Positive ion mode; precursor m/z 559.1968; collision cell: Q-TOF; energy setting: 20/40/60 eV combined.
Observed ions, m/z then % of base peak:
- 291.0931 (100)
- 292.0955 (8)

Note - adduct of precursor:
[2M+Na]+
Neutral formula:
C10H15F3N2O3
Elemental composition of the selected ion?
C20H30F6N4NaO6+
Anyone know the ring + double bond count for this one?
3
